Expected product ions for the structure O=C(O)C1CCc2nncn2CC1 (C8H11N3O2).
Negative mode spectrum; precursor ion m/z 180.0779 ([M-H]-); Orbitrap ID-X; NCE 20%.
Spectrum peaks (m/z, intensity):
(81.033,68)
(82.041,161)
(136.088,999)
(180.078,444)
